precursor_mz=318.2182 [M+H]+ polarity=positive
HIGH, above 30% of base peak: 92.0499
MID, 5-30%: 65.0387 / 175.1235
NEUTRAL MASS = 317.2103
FORMULA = C18H27N3O2
PRECURSOR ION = C18H28N3O2+
FRAGMENTS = 175.1235 C11H15N2+; 92.0499 C6H6N+; 65.0387 C5H5+
SMILES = CC1CN(C(=O)C2CCCCN2Cc2cccnc2)CC(C)O1
INSTRUMENT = Bruker timsTOF Pro 2
COLLISION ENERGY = 60 eV
CCS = 179.5
